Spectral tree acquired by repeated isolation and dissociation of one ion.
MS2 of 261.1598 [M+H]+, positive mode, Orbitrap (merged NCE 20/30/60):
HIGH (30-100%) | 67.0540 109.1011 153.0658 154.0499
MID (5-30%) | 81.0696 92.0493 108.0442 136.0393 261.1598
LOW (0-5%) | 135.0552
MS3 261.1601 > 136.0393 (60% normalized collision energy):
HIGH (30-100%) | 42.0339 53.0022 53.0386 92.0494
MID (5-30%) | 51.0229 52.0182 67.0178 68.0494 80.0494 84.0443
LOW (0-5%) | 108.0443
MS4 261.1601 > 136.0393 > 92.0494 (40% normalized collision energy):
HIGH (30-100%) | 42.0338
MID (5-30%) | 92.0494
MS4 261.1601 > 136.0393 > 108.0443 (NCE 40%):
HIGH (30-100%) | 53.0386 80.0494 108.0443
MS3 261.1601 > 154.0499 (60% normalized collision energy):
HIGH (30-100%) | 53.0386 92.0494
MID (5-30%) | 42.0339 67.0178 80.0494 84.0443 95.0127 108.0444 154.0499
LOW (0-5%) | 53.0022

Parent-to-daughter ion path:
C15H21N2O2+ -(C8H15N)-> C7H6NO2+ -(CO2)-> C6H6N+
C15H21N2O2+ -(C8H15N)-> C7H6NO2+ -(CO)-> C6H6NO+
1. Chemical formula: C15H20N2O2
2. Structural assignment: Cn1ccc(=O)c(C(=O)NC2CCCC3(CC3)C2)c1
